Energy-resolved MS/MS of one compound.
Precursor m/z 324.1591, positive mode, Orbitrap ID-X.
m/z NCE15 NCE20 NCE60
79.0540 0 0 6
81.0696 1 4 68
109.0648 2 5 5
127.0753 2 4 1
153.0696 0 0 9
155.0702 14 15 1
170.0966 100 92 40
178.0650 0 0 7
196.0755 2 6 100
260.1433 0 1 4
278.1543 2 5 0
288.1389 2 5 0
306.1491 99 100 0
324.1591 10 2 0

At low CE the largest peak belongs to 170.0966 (C12H12N+); by high CE, 196.0755 (C13H10NO+) is largest.
{"adduct": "[M+H]+", "formula": "C20H21NO3", "smiles": "O=C(O)C1CCCCC1C(=O)Nc1ccccc1-c1ccccc1"}
